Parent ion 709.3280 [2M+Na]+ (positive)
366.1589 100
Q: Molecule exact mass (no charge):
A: 343.1696
Q: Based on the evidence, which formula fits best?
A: C19H22FN3O2
Q: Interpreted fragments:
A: 366.1589 C19H22FN3NaO2+
Q: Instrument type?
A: Bruker timsTOF Pro 2
Q: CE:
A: 20 eV
Q: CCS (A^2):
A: 257.3
